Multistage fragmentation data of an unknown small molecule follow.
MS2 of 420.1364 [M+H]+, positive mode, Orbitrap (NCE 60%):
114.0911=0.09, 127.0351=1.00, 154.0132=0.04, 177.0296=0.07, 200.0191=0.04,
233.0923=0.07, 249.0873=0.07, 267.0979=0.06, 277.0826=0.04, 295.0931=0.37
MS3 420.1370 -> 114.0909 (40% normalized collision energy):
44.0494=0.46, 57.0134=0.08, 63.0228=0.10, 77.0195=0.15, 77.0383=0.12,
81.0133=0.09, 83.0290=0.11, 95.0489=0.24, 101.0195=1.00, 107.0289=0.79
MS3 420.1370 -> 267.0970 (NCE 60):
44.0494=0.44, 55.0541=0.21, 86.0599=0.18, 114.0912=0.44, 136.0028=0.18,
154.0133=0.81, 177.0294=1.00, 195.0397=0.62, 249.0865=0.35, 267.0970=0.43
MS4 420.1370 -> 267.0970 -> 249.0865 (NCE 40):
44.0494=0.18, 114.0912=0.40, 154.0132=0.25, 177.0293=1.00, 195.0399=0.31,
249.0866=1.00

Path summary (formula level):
C20H20F2N3O5+ -(C14H8F2N2O4)-> C6H12NO+
Q: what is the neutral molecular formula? C20H19F2N3O5. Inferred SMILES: c1cc(F)cc(F)c1CNC(=O)c1cn2c(c(O)c1=O)C(=O)N1C(C)CCOC1C2. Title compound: Dolutegravir.
